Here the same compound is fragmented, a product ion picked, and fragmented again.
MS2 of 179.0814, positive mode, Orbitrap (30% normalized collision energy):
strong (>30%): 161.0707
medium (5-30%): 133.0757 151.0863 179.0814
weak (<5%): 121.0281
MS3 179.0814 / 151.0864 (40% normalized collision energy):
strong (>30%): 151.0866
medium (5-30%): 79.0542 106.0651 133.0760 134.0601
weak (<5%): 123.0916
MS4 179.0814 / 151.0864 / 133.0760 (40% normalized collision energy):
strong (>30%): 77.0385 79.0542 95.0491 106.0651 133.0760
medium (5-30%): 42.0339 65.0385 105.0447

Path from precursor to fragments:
C9H11N2O2+, minus CO gives C8H11N2O+, minus H2O gives C8H9N2+
- So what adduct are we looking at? [M+H]+
- Molecular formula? C9H10N2O2
- Predicted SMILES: c1(N)ncc2c(c1C(=O)O)CCC2
